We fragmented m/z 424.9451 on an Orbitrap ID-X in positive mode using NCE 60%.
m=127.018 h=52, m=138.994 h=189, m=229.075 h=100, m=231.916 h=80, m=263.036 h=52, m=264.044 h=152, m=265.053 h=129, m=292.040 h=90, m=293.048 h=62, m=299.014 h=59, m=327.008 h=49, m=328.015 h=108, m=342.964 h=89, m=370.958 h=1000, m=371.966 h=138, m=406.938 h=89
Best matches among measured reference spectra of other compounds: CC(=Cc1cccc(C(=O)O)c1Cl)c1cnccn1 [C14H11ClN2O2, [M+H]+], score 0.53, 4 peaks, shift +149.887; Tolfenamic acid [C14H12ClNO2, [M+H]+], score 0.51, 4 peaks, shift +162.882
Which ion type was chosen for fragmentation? [M+H]+
State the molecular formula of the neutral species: C17H11BrCl2N2O2
Parent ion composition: C17H12BrCl2N2O2+
What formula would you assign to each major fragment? 371.966 C17H10BrClN2O+, 370.958 C17H9BrClN2O+, 342.964 C16H9BrClN2+, 328.015 C17H10Cl2N2O+, 293.048 C17H10ClN2O+, 292.040 C17H9ClN2O+, 265.053 C16H10ClN2+, 264.044 C16H9ClN2+
Top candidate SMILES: CC(=O)c1c(Nc2ccc(Cl)cc2)[nH]c2c(Br)ccc(Cl)c2c1=O
